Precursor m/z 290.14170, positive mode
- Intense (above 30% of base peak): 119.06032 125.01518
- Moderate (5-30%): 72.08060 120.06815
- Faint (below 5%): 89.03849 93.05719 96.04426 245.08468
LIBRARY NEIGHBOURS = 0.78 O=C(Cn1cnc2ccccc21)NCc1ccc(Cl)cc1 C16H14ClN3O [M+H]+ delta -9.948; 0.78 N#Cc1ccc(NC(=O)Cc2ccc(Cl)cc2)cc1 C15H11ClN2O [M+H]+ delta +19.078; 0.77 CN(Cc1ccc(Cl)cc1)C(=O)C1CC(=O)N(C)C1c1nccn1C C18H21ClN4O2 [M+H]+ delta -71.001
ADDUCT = [M+H]+
FORMULA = C16H20ClN3
FRAGMENTS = 125.01518 C7H6Cl+, 120.06815 C7H8N2+, 119.06032 C7H7N2+
DIAGNOSTIC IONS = 125.01518 = chlorobenzyl
SMILES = CN(C)CCN(Cc1ccc(Cl)cc1)c1ccccn1
NAME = Chloropyramine
INSTRUMENT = Orbitrap ID-X
COLLISION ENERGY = NCE 60%
